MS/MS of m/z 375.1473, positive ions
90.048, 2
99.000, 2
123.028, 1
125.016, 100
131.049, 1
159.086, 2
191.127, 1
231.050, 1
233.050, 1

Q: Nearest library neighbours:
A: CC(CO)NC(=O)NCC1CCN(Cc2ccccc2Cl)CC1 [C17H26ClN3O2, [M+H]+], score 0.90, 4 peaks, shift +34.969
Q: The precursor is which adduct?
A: [M+H]+
Q: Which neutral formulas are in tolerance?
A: C20H23ClN2O3 (+0.8 ppm), C14H27FO8S (-2.8 ppm), C17H23FO8 (+6.2 ppm); 106 CHNOPSFCl formulas within 10 ppm
Q: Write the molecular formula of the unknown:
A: C20H23ClN2O3
Q: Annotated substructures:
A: amide; benzene ring; pyridine; aryl chloride
Q: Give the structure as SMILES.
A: C1(C)(C)CC(NC(=O)c2ccc(=O)n(Cc3ccccc3Cl)c2)CCO1
Q: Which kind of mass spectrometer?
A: Bruker timsTOF Pro 2
Q: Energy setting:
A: 40 eV
Q: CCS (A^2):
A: 196.3
